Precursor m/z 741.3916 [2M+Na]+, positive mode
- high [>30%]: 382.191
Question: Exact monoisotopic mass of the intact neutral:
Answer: 359.2009
Question: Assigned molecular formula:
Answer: C20H26FN3O2
Question: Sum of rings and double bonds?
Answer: 9
Question: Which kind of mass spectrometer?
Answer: Bruker timsTOF Pro 2
Question: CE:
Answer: 20 eV
Question: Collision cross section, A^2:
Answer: 264.8
